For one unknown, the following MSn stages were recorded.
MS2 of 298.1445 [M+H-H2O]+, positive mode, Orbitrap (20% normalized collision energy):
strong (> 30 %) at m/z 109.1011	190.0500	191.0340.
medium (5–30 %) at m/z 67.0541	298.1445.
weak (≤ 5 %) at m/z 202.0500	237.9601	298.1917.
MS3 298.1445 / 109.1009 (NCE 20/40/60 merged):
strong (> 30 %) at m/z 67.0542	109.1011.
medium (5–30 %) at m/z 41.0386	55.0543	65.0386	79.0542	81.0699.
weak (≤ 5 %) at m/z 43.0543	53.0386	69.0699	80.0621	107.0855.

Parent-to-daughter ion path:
C18H20NO3+, minus C10H7NO3 gives C8H13+
1. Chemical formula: C18H21NO4
2. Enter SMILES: O=C(NCC1(O)CCCCCC1)c1cc2ccccc2oc1=O
